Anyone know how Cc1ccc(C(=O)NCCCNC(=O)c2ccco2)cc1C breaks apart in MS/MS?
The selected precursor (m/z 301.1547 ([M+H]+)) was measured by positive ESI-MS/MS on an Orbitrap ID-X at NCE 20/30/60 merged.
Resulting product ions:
[105.0695, 24]
[118.0647, 6]
[123.0800, 12]
[133.0642, 100]
[133.0757, 17]
[151.0860, 13]
[152.0701, 13]
[190.1222, 5]
[214.0859, 11]
[301.1539, 23]
